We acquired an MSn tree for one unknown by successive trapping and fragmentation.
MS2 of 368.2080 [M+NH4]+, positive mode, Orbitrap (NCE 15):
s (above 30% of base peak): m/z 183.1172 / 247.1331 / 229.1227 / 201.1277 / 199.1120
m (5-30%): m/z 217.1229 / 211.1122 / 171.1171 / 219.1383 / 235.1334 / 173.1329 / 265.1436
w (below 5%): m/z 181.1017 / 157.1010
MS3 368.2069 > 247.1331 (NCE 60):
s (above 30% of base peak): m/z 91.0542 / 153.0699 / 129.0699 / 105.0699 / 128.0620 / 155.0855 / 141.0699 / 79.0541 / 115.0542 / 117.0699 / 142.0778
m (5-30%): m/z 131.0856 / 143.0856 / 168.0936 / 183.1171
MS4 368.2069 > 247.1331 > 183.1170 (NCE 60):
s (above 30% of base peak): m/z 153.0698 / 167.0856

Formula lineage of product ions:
C19H30NO6+ -(C4H11NO3)-> C15H19O3+ -(CH4O3)-> C14H15+
Which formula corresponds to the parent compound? C19H26O6. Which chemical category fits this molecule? Lipids and lipid-like molecules > Prenol lipids > Terpene lactones. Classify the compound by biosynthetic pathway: Terpenoids; Sesquiterpenoids. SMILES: C1(=C)C(=O)OC2C=C(CO)CCCC(CO)CC(OC(=O)C(=C)C)C12. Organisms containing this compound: Sigesbeckia orientalis, Parkinsonia aculeata.
